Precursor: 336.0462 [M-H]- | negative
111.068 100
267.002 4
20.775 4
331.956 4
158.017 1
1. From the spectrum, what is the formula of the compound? C13H16BrN5O
2. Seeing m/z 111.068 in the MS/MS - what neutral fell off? C9H8BrNO
3. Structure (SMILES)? Cc1nc(CNC(=O)NC(C)c2ccc(Br)cc2)n[nH]1
4. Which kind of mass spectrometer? Bruker timsTOF Pro 2
5. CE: 20 eV
6. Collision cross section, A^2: 197.4
